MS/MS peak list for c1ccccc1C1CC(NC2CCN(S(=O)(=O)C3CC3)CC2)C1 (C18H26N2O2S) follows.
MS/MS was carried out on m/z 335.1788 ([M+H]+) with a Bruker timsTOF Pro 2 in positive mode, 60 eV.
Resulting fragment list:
peak 91.0544 I=1.00 <C7H7+>; peak 103.0543 I=0.05 <C8H7+>; peak 115.0547 I=0.14 <C9H7+>; peak 116.0622 I=0.24 <C9H8+>; peak 128.0623 I=0.06 <C10H8+>; peak 129.0701 I=0.12 <C10H9+>; peak 131.0861 I=0.11 <C10H11+>
CCS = 177.7
